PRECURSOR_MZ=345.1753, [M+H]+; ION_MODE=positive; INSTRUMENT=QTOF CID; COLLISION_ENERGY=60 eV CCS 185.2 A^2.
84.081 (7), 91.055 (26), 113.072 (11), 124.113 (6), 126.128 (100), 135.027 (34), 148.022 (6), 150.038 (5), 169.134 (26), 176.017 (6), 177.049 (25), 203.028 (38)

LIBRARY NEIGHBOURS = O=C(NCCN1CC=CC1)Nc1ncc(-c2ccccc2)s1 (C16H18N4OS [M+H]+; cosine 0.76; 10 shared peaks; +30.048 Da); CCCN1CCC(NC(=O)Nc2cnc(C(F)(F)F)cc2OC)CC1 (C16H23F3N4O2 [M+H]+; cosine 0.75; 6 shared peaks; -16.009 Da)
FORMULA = C18H24N4OS
GROUPS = tertiary amine; urea; benzene ring; piperidine; thiazole
SMILES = CC(CN1CCCCC1)NC(=O)Nc1nc(-c2ccccc2)cs1
NAME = 3-(4-phenyl-1,3-thiazol-2-yl)-1-[1-(piperidin-1-yl)propan-2-yl]urea
